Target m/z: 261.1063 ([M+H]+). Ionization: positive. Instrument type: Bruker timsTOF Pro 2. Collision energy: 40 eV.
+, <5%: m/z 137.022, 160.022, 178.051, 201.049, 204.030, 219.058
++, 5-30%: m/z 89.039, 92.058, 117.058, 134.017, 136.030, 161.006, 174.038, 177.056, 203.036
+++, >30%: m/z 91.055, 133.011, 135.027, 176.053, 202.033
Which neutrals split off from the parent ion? C3H6 (propene) to 219.058
Formula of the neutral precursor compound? C14H16N2OS
Q: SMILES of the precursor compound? CC(C)NC(=O)c1sc(C)nc1-c1ccccc1
